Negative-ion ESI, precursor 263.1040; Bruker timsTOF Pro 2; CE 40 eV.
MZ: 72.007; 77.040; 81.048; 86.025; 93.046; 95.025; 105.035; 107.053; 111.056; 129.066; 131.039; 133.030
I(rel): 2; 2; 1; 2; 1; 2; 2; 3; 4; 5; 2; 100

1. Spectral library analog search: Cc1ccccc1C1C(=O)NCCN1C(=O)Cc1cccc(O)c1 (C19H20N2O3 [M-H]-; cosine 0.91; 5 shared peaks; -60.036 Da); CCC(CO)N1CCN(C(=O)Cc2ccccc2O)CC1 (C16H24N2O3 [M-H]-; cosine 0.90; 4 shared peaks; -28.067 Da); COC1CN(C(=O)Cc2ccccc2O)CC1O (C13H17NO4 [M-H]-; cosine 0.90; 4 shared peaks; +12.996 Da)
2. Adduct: [M-H]-
3. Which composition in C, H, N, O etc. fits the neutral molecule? C13H16N2O4
4. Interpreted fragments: 133.030 C8H5O2-; 129.066 C5H9N2O2-; 111.056 C5H7N2O-
5. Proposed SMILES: NC(=O)C1CN(C(=O)Cc2ccccc2O)CCO1
6. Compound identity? 4-[2-(2-hydroxyphenyl)acetyl]morpholine-2-carboxamide
